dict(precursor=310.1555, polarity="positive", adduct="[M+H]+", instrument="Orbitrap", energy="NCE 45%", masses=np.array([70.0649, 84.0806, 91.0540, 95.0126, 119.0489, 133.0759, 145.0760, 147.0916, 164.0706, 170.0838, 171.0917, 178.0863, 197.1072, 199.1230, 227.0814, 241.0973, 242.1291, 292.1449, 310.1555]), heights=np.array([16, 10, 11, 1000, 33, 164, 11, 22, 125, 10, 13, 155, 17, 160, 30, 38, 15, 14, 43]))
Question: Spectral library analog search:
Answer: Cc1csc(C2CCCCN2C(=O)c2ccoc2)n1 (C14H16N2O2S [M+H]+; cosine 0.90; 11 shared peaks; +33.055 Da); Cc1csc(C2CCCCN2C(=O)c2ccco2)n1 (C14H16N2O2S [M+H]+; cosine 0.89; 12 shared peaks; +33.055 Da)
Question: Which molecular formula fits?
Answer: C18H19N3O2
Question: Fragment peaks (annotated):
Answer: 199.1230 C13H15N2+; 178.0863 C10H12NO2+; 164.0706 C9H10NO2+; 133.0759 C8H9N2+; 95.0126 C5H3O2+
Question: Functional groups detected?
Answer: amide, benzene ring, piperidine, furan, imidazole
Question: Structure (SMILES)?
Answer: O=C(c1ccco1)N1CCCCC1c1nc2ccccc2n1C
